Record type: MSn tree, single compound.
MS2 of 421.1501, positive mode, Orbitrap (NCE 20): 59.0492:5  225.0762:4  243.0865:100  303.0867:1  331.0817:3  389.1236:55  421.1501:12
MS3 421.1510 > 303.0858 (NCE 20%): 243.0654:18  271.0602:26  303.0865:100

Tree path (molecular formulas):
C21H25O9+ -(C5H10O3)-> C16H15O6+
adduct	[M+H]+
formula	C21H24O9
smiles	COC(=O)c1cc(OC)cc(OC)c1C(=O)c1coc(CC(C)OC)c(OC)c1=O
